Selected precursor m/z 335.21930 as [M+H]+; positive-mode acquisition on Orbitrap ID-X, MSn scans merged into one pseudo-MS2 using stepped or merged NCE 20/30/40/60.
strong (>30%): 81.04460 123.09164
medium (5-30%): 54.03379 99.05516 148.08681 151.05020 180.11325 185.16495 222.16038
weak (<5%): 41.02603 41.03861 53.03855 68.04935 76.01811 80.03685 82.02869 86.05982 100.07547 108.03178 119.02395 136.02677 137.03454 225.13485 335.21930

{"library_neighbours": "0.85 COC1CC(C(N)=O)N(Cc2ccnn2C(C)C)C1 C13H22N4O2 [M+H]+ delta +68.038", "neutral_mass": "334.2117", "formula": "C16H26N6O2", "precursor_ion": "C16H27N6O2+", "fragments": "222.16038 C12H20N3O+, 180.11325 C9H14N3O+, 151.05020 C7H7N2O2+, 148.08681 C8H10N3+, 137.03454 C6H5N2O2+, 123.09164 C7H11N2+, 81.04460 C4H5N2+, 54.03379 C3H4N+", "groups": "methoxy, tertiary amine, pyrrolidine, pyrazole", "smiles": "CCn1c(C2CC(OC)CN2Cc2ccnn2C(C)C)n[nH]c1=O"}
